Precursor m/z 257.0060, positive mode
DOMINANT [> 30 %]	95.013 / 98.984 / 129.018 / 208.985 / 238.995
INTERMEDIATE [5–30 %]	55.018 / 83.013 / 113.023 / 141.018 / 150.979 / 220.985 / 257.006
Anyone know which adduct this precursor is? [M+H]+. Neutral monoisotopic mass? 255.9984. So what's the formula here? C6H9O9P. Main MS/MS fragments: 208.985 C5H6O7P+; 129.018 C5H5O4+; 98.984 H4O4P+. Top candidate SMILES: O=C1OC(C(O)CO)C(O)=C1OP(=O)(O)O. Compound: L-Ascorbic acid 2-phosphate. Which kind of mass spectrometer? Orbitrap ID-X, MSn scans merged into one pseudo-MS2. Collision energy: stepped or merged NCE 15/20/40/60.
